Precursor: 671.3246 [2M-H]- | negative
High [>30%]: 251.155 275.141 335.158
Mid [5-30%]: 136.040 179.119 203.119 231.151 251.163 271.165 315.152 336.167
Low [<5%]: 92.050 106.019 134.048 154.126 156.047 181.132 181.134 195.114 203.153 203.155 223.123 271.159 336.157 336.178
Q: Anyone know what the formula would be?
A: C15H23F3N2O3
Q: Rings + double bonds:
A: 4
Q: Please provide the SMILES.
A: O=C(CN1CC(C(=O)O)C(C(F)(F)F)C1)NCC1CCCCC1
Q: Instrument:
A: Bruker timsTOF Pro 2
Q: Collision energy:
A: 60 eV
Q: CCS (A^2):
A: 242.9
